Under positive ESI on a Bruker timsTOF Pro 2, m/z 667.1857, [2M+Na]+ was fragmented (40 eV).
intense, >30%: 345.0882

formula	C15H18N2O4S
